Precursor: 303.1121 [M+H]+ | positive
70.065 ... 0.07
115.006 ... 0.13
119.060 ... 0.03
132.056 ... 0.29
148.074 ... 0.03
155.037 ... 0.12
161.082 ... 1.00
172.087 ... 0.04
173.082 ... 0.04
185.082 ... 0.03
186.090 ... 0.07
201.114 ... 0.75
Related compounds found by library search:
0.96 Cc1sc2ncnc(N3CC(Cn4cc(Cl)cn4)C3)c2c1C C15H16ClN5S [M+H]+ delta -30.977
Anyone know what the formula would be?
C14H15ClN6
Resolved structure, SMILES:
Cn1ccc2c(N3CC(Cn4cc(Cl)cn4)C3)ncnc21
MS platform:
Orbitrap ID-X
Which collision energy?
NCE 60%
